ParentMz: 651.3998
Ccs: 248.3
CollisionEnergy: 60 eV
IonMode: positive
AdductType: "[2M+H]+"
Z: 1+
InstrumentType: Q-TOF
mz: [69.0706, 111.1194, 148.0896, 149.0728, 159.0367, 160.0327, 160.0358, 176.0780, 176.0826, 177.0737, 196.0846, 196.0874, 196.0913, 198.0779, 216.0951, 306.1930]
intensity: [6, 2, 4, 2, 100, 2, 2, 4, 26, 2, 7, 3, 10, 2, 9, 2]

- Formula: C17H25F2N3O
- Which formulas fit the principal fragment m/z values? 159.0367 C6H5F2N2O+, 69.0706 C5H9+
- What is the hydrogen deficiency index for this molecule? 6
- Canonical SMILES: CCC1CCC(N(C(=O)c2cnn(C)c2C(F)F)C2CC2)CC1
